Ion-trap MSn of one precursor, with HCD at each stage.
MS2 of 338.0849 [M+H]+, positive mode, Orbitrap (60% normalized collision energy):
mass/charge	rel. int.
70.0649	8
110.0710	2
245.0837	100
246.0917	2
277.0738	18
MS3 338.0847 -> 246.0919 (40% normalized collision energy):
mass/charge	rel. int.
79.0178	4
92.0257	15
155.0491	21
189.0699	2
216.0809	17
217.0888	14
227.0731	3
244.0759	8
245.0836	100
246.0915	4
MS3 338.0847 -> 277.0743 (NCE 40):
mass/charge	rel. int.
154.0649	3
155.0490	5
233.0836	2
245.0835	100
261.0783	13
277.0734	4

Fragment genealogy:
C19H16NO3S+ -(C2H4O2S)-> C17H12NO+
{"formula": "C19H15NO3S", "class": "Naphthalenes", "name": "Ezutromid", "smiles": "CCS(=O)(=O)c1ccc2oc(-c3ccc4ccccc4c3)nc2c1"}
